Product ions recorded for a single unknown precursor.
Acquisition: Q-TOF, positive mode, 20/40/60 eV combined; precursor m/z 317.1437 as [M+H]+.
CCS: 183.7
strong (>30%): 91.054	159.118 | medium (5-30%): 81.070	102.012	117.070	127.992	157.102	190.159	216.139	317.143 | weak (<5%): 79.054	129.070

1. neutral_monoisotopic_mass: 316.1358
2. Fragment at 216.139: C14H18NO+
3. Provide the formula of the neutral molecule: C16H20N4OS
4. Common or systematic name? 1-methyl-1-(4-phenylcyclohexyl)-3-(1,3,4-thiadiazol-2-yl)urea
5. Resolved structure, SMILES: CN(C(=O)Nc1nncs1)C1CCC(c2ccccc2)CC1
